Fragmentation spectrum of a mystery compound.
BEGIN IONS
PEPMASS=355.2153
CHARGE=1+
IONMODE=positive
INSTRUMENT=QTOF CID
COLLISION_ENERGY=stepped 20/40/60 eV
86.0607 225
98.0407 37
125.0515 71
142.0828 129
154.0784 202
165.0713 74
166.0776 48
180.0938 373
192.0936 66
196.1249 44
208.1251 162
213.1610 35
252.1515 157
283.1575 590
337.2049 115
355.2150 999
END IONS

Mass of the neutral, [M+H]+ basis: 355.2153 - 1.0073 = 354.2080 Da
We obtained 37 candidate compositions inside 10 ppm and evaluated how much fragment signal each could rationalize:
C18H31N2O3P +2.2 ppm, 90%
C17H27FN4O3 +3.7 ppm, 94%
C20H26N4O2 +6.9 ppm, 90%
C22H27FN2O -7.7 ppm, 63%
C12H30N6O4S +8.7 ppm, 81%
C20H26N4O2 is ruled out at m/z 125.0515, a fragment that C17H27FN4O3 explains as C6H6FN2+.
The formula C17H27FN4O3 best accounts for the observed fragments, at +3.7 ppm and RDBE 6.
Consistent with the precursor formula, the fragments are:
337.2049 C17H26FN4O2+, loss of water (H2O)
283.1575 C13H20FN4O2+, loss of C4H8O
252.1515 C13H19FN3O+, loss of C4H9NO2
208.1251 C11H15FN3+, loss of C6H13NO3
180.0938 C9H11FN3+, loss of C8H17NO3
154.0784 C7H9FN3+, loss of C10H19NO3
86.0607 C4H8NO+, loss of C13H20FN3O2
Candidate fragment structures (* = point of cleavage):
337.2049 *C(COCC(=O)N(C)C)CN(CC(*)(C)C)c1ncnc(CC)c1F
283.1575 *C(COCC(=O)N(C)C)CN(*)c1ncnc(CC)c1F
252.1515 *CC1CN(c2ncnc(CC)c2F)CC(C)(C)O1
208.1251 *CN(CC(*)(C)C)c1ncnc(CC)c1F
The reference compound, CCc1ncnc(N2CC(COCC(=O)N(C)C)OC(C)(C)C2)c1F, has the formula C17H27FN4O3.
